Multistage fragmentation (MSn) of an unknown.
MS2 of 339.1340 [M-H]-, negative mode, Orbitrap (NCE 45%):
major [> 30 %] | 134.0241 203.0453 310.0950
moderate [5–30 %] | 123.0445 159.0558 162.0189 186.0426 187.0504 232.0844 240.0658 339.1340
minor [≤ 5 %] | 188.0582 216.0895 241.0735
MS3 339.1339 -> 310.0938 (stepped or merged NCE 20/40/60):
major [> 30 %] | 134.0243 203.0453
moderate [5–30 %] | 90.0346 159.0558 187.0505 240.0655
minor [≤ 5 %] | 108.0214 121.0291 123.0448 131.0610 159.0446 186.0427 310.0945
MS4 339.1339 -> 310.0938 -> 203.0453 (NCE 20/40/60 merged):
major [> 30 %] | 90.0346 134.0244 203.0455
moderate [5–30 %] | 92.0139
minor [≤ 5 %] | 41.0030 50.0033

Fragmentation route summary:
C19H19N2O4- -(C2H5)-> C17H14N2O4- -(C7H7O)-> C10H7N2O3-
1. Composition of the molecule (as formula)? C19H20N2O4
2. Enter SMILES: CCOc1ccc(-c2n[nH]c(C)c2Oc2cccc(OC)c2)c(O)c1
